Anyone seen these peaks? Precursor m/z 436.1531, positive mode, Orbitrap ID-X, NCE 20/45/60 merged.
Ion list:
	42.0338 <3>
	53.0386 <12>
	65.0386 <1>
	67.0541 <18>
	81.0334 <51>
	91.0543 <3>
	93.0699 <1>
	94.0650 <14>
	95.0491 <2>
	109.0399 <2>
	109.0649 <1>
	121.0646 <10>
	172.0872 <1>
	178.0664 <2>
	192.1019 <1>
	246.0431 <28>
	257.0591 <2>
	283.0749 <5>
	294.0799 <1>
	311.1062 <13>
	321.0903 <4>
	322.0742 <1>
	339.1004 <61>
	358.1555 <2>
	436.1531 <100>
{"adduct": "[M+H]+", "formula": "C23H22ClN5O2", "smiles": "n12ccnc(N3CCCC(C(=O)NCc4ccco4)C3)c1cc(-c1ccccc1Cl)n2", "name": "1-[2-(2-CHLOROPHENYL)PYRAZOLO[1,5-A]PYRAZIN-4-YL]-N-[(FURAN-2-YL)METHYL]PIPERIDINE-3-CARBOXAMIDE"}
